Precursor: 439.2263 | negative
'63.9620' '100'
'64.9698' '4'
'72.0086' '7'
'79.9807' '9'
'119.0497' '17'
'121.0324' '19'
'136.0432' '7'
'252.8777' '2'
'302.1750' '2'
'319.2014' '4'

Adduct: [M-H]-
Formula: C22H36N2O5S
Class: Organic acids and derivatives > Carboxylic acids and derivatives > Amino acids, peptides, and analogues
Smiles: C(=O)(O)C(Cc1ccc(OCCCCC2CCNCC2)cc1)NS(=O)(=O)CCCC
Name: tirofiban
Instrument: Orbitrap ID-X
Collision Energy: NCE 60%
